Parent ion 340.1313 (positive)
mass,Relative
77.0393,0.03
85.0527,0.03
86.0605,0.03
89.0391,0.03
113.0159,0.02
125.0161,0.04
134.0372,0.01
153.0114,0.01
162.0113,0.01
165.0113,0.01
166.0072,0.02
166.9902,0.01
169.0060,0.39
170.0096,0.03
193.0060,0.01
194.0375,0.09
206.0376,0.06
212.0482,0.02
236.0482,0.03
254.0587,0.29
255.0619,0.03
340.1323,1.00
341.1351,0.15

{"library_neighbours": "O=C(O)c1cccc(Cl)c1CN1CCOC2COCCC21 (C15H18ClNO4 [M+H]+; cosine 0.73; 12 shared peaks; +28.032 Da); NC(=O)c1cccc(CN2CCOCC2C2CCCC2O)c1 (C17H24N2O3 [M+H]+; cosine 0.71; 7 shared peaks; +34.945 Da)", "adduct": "[M+H]+", "candidate_formulas": "C17H22ClNO4 (+0.8 ppm), C15H18FN3O5 (+2.9 ppm), C13H15F2N7O2 (-4.4 ppm), C15H27ClFNS2 (-5.1 ppm), C12H19F6NO3 (-8.5 ppm); 59 CHNOPSFCl formulas within 10 ppm", "formula": "C17H22ClNO4", "fragments": "254.0587 C12H13ClNO3+, 236.0482 C12H11ClNO2+, 206.0376 C11H9ClNO+, 194.0375 C10H9ClNO+, 169.0060 C8H6ClO2+, 125.0161 C7H6Cl+, 86.0605 C4H8NO+, 77.0393 C6H5+", "diagnostic_ions": "125.0161 = chlorobenzyl, 77.0393 = phenyl", "groups": "carboxylic acid; tertiary amine; benzene ring; morpholine; aryl chloride", "smiles": "O=C(O)c1cccc(Cl)c1CN1CCOCC1CC1CCCO1", "instrument": "Bruker timsTOF Pro 2", "collision_energy": "20/40/60 eV combined", "ccs": "167.6"}
